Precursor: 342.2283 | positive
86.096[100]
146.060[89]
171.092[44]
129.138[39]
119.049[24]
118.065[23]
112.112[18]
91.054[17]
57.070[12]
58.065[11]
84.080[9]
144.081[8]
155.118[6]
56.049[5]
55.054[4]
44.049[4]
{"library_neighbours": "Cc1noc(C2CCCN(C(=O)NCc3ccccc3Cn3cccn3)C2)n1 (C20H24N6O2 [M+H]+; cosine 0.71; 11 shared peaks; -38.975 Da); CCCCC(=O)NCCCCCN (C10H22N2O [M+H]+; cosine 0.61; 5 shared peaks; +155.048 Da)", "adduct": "[M+H]+", "candidate_formulas": "C19H35NS2 (-0.2 ppm), C15H32FNO6 (-1.0 ppm), C19H27N5O (-1.6 ppm), C18H31NO5 (+2.3 ppm), C11H29ClFN9 (-2.4 ppm); 10 CHNOPSFCl formulas within 5 ppm", "formula": "C19H27N5O", "smiles": "c1cnn(Cc2ccccc2CNC(=O)N2CCCNC(C)(C)C2)c1", "instrument": "Orbitrap ID-X", "collision_energy": "NCE 60"}
